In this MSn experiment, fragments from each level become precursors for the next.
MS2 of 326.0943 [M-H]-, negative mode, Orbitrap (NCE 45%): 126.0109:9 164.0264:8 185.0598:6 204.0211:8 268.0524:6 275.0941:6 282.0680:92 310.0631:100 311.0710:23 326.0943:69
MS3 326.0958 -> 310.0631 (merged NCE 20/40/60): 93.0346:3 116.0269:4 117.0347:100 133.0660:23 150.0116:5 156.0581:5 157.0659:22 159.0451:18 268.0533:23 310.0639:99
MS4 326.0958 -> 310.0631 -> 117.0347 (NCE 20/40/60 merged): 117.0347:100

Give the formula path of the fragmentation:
C19H17ClNO2- -(CH4)-> C18H13ClNO2- -(C10H8ClNO)-> C8H5O-
{"formula": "C19H18ClNO2", "smiles": "COc1ccc(C2CC(=O)C=C(Nc3ccc(Cl)cc3)C2)cc1"}
